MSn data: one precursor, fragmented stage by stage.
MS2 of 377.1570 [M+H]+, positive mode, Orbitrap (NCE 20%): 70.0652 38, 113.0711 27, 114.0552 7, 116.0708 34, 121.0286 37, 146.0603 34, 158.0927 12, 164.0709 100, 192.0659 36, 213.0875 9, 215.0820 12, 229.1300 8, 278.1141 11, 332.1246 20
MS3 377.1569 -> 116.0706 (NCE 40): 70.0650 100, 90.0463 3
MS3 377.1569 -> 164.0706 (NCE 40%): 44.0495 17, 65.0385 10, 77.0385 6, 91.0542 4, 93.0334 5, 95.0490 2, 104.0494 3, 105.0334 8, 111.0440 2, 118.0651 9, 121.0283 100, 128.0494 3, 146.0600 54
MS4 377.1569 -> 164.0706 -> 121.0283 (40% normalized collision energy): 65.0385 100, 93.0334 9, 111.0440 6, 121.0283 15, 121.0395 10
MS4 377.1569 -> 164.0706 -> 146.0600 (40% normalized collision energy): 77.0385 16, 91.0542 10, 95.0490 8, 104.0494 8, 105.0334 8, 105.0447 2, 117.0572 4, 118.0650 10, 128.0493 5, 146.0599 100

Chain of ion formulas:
C16H21N6O5+ -(C11H11N5O3)-> C5H10NO2+
{"formula": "C16H20N6O5", "smiles": "CC(C(=O)NC(CCCNC(N)=O)C(=O)O)n1nnc2ccccc2c1=O"}
